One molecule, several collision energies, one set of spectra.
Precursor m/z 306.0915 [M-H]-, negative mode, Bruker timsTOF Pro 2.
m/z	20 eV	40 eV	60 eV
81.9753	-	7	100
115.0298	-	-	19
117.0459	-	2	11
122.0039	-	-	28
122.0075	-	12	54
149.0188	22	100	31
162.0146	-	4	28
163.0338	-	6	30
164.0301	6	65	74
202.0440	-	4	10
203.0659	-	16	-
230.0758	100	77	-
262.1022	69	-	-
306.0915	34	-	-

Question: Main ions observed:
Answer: 262.1022 C13H16N3OS-; 230.0758 C12H12N3S-; 203.0659 C11H11N2S-; 164.0301 C7H6N3S-; 163.0338 C8H7N2S-; 162.0146 C7H4N3S-; 149.0188 C7H5N2S-
Question: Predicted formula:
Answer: C14H17N3O3S
Question: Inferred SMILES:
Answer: s1cc(C)c2ncnc(N3CCC(COC)(C(=O)O)C3)c12
Question: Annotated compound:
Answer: 3-(methoxymethyl)-1-{7-methylthieno[3,2-d]pyrimidin-4-yl}pyrrolidine-3-carboxylic acid
